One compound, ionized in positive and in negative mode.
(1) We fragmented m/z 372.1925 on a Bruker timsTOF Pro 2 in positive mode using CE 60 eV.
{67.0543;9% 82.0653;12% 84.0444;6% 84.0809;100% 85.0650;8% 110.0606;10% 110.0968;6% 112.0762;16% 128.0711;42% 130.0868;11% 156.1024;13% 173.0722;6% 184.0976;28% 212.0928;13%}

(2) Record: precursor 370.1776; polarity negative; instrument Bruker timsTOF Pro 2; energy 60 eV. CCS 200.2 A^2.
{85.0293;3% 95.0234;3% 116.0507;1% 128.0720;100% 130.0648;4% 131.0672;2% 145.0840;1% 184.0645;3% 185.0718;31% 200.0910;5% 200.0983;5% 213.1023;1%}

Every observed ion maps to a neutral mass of 371.1852 from 372.1925 as [M+H]+; 371.1849 from 370.1776 as [M-H]-.
Formula: C20H25N3O4
Fragments: from the [M-H]- precursor, 185.0718 C11H9N2O-; 184.0645 C11H8N2O-; 128.0720 C6H10NO2-; 95.0234 C4H3N2O-; 85.0293 C4H5O2-
Name: 3-methyl-1-(3-{3-[4-(propan-2-yl)phenyl]-1,2,4-oxadiazol-5-yl}propanoyl)pyrrolidine-3-carboxylic acid
Smiles: CC(C)c1ccc(-c2noc(CCC(=O)N3CCC(C)(C(=O)O)C3)n2)cc1
